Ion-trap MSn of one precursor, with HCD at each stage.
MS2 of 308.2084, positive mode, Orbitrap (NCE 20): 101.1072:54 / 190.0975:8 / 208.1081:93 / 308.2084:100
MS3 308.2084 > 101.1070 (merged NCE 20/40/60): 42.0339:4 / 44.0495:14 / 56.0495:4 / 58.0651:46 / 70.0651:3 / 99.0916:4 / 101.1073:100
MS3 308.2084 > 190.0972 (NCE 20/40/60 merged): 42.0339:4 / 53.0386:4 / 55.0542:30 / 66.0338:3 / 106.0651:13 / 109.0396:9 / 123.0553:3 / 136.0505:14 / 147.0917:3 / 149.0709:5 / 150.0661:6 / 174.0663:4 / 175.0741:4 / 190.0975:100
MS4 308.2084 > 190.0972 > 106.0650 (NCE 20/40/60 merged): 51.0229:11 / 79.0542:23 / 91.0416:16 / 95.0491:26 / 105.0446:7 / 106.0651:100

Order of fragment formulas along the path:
C15H26N5O2+ -(C10H13N3O2)-> C5H13N2+
C15H26N5O2+ -(C5H14N2O)-> C10H12N3O+ -(C3H4N2O)-> C7H8N+
Adduct: [M+H]+
What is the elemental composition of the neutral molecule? C15H25N5O2
Translate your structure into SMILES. N(CC(C)(C)N1CCN(C)CC1)C(=O)c1ccnc(OC)n1
